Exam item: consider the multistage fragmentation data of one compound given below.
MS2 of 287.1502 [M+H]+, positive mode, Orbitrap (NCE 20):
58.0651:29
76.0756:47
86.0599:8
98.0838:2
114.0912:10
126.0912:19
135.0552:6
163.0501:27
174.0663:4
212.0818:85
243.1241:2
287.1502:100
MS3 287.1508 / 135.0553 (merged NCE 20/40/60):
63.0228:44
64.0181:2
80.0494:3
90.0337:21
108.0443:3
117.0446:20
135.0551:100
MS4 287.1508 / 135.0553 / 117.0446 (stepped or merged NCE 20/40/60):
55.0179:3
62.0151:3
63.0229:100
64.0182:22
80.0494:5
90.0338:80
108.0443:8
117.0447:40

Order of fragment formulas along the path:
C15H19N4O2+, minus C8H12N2O gives C7H7N2O+, minus H2O gives C7H5N2+
formula: C15H18N4O2
smiles: C1CN(C)C2CN(C(=O)c3ccc(C#N)c(C)n3)CC2O1
